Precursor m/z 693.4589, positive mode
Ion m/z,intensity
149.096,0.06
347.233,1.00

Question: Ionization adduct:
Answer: [2M+H]+
Question: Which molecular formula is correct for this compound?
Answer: C20H30N2O3
Question: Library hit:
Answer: 3-(4-hydroxyphenyl)-2,2-dimethyl-1-{9-methyl-1-oxa-4,9-diazaspiro[5.5]undecan-4-yl}propan-1-one
Question: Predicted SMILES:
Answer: CN1CCC2(CC1)CN(C(=O)C(C)(C)Cc1ccc(O)cc1)CCO2
Question: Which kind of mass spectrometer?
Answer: Bruker timsTOF Pro 2
Question: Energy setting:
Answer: stepped 20/40/60 eV
Question: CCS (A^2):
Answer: 245.6
